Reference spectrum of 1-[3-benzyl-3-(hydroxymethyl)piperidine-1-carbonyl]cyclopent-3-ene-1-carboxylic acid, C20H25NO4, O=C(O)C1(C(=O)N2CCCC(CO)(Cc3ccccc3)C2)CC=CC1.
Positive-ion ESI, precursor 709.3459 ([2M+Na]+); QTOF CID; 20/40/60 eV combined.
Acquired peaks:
| m/z | rel. int. | ion |
|---|---|---|
| 228.136 | 270 | C13H19NNaO+ |
| 322.178 | 237 | C19H25NNaO2+ |
| 326.175 | 23 | C20H24NO3+ |
| 366.168 | 999 | C20H25NNaO4+ |
